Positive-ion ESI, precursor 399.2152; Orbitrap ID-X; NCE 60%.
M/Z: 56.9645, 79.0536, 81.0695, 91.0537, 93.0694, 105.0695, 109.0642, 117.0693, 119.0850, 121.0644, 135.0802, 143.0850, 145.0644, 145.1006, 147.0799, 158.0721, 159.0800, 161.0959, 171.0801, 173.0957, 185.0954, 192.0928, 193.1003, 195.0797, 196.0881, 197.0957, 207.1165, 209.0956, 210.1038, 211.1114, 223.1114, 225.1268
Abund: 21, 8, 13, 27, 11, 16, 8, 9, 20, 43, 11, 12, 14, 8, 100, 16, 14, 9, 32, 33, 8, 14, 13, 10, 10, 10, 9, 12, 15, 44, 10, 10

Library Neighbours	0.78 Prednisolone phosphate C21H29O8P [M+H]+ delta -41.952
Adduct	[M+H-H2O]+
Candidate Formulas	C10H26F6N10O (-2.5 ppm), C11H33N10O3PS (-2.5 ppm), C24H32O6 (-3.4 ppm), C20H28F4N4O (-3.5 ppm); 47 CHNOPSFCl formulas within 5 ppm
Formula	C24H32O6
Fragments	211.1114 C15H15O+; 147.0799 C10H11O+; 121.0644 C8H9O+
Smiles	CC1(C)OC2CC3C4CCC5=CC(=O)C=CC5(C)C4C(O)CC3(C)C2(C(=O)CO)O1
Name	Desonide
